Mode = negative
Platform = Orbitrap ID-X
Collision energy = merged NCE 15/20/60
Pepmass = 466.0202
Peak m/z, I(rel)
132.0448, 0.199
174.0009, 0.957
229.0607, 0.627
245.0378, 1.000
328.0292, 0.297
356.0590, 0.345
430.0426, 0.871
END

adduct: [M+Cl]-
formula: C20H15ClFN3O3S
fragments: 430.0426 C20H14ClFN3O3S-, 132.0448 C8H6NO-
neutral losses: ClH (hydrogen chloride) to 430.0426
rdbe: 14
smiles: CCn1c(SCC(=O)Nc2ccc(F)c(Cl)c2)nc2c(oc3ccccc32)c1=O
